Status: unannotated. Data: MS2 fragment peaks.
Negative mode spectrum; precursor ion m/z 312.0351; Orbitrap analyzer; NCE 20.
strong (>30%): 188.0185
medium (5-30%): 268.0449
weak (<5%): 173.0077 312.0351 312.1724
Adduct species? [M-H]-
Formula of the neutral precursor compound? C13H12FNO5S
Enter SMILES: Cc1cc(F)ccc1S(=O)(=O)NCc1ccc(C(=O)O)o1
